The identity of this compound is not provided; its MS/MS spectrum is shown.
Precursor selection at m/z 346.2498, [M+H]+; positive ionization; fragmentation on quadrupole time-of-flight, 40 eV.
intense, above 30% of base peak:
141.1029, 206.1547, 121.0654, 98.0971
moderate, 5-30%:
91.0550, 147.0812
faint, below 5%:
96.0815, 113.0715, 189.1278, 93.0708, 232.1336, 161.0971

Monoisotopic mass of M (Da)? 345.2416. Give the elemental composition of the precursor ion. C20H32N3O2+. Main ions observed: 206.1547 C13H20NO+; 147.0812 C10H11O+; 141.1029 C7H13N2O+; 121.0654 C8H9O+; 113.0715 C5H9N2O+; 98.0971 C6H12N+; 96.0815 C6H10N+; 91.0550 C7H7+. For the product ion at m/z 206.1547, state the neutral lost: C7H12N2O. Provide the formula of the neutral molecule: C20H31N3O2. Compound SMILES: COc1ccccc1CC1CCN(C(=O)NC2CCN(C)CC2)CC1.
